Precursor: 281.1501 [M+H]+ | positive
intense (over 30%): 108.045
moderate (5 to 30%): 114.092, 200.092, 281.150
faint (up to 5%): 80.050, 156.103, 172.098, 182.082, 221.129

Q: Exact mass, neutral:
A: 280.1423
Q: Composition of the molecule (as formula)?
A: C14H20N2O4
Q: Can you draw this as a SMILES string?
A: Cn1cccc1C(=O)N(CCC(=O)O)CC1CCCO1
Q: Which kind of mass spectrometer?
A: Bruker timsTOF Pro 2
Q: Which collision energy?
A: 20 eV
Q: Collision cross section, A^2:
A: 160.6
